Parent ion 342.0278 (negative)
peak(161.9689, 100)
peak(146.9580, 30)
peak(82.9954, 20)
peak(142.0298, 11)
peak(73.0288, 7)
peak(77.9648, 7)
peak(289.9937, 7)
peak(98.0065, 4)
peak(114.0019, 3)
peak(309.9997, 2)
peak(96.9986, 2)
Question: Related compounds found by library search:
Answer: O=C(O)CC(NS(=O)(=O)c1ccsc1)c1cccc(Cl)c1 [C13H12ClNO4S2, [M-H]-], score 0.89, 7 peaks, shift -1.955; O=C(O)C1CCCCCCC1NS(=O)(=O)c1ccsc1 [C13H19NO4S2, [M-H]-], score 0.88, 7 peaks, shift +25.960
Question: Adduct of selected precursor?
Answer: [M-H]-
Question: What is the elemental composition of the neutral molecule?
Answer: C14H14FNO4S2
Question: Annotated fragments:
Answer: 161.9689 C4H4NO2S2-, 146.9580 C4H3O2S2-, 82.9954 C4H3S-
Question: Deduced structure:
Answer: COC(=O)CC(NS(=O)(=O)c1ccsc1)c1ccc(F)cc1
Question: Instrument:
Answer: Bruker timsTOF Pro 2
Question: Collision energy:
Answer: 40 eV
Question: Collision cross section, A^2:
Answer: 182.2
